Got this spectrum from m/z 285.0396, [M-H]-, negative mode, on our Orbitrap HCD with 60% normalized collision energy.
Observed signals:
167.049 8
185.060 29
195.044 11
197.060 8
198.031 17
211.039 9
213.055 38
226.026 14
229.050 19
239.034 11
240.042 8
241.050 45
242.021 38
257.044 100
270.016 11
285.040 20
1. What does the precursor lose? CH3 (a methyl radical) to 270.016, CO (carbon monoxide) to 257.044
2. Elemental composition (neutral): C15H10O6
3. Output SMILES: Cc1c(O)cc2c(c1O)C(=O)c1ccc(O)c(O)c1C2=O
4. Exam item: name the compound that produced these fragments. 3-hydroxymorindone
